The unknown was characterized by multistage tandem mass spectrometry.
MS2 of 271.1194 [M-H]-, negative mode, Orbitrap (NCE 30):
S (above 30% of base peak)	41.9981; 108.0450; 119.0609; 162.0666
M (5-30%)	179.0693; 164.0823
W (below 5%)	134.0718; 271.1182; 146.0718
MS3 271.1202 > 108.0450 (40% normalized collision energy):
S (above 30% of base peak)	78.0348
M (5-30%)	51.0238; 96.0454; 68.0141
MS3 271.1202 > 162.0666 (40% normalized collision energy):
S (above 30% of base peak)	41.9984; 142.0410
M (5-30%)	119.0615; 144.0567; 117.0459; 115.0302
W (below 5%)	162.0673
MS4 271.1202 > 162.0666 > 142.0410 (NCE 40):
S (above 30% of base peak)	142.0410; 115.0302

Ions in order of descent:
C14H15N4O2- -(C8H9N3O)-> C6H6NO-
C14H15N4O2- -(C6H7NO)-> C8H8N3O- -(H4O)-> C8H4N3-
{"formula": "C14H16N4O2", "smiles": "N(OCc1cccnc1)C(=O)C1CCCc2cn[nH]c21"}
